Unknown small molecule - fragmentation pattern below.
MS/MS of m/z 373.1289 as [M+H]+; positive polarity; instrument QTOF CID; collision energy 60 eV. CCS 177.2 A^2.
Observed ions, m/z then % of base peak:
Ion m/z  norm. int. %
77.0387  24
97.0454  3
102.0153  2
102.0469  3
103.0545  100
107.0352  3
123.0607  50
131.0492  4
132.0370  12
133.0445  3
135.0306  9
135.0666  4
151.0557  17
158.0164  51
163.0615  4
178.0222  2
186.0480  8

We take [M+H]+, so the intact neutral weighs 373.1289 - 1.0073 = 372.1216 Da.
Mass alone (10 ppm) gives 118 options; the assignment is C16H16F4N4O2, error +1.8 ppm, RDBE 9.
Formulas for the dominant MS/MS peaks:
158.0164 C5H2F2N3O+, loss of C11H15F2NO
151.0557 C9H8FO+, loss of C7H9F3N4O
132.0370 C4H4F2N3+, loss of C12H13F2NO2
131.0492 C9H7O+, loss of C7H10F4N4O
123.0607 C8H8F+, loss of C8H9F3N4O2
103.0545 C8H7+, loss of C8H10F4N4O2
77.0387 C6H5+, loss of C10H12F4N4O2; phenyl
Give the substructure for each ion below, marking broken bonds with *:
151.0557 *C1CCOc2c(F)cccc21
131.0492 *c1cccc2c1OCCC2*
Compound: 3-[1-ethyl-5-(trifluoromethyl)-1H-pyrazol-4-yl]-1-[(4S)-8-fluoro-3,4-dihydro-2H-1-benzopyran-4-yl]urea. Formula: C16H16F4N4O2. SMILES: CCn1ncc(NC(=O)NC2CCOc3c(F)cccc32)c1C(F)(F)F.
